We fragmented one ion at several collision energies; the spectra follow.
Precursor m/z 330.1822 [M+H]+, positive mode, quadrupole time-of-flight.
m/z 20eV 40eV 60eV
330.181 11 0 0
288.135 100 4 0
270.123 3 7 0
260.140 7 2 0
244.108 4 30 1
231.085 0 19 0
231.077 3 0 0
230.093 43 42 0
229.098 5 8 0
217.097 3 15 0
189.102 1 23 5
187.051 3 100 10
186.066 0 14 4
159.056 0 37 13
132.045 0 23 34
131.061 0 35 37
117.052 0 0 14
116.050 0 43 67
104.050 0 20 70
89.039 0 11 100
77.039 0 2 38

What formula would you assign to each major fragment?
288.135 C15H18N3O3+, 244.108 C13H14N3O2+, 230.093 C12H12N3O2+, 217.097 C12H13N2O2+, 189.102 C11H13N2O+, 187.051 C10H7N2O2+, 186.066 C10H8N3O+, 159.056 C9H7N2O+
Molecular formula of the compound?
C18H23N3O3
What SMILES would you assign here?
CC1CN(C(=O)c2cc(C3CC3)nc3onc(C(C)C)c23)CCO1
Identified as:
4-[6-cyclopropyl-3-(propan-2-yl)-[1,2]oxazolo[5,4-b]pyridine-4-carbonyl]-2-methylmorpholine
